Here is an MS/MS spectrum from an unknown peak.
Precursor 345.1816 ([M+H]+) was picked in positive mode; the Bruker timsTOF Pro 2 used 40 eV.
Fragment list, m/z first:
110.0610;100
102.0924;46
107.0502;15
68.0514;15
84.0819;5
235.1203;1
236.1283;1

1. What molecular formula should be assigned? C19H24N2O4
2. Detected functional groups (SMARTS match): amide; benzene ring; morpholine
3. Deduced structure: Cc1noc(C)c1COc1ccc(CC(=O)N2CCOC(C)C2)cc1
4. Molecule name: 2-{4-[(3,5-dimethyl-1,2-oxazol-4-yl)methoxy]phenyl}-1-(2-methylmorpholin-4-yl)ethan-1-one
